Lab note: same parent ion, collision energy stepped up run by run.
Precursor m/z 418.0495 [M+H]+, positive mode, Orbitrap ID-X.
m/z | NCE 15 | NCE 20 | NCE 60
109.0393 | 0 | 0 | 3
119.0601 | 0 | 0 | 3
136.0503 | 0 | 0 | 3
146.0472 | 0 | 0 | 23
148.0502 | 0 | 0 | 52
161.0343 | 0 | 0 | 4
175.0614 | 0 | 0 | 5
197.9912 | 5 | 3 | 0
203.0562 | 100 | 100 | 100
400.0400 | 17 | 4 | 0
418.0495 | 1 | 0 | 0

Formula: C17H16BrN5O3
Smiles: c1(C(=O)NCC(O)c2cccc(Br)c2)cnn(-c2ccc(=O)[nH]n2)c1C
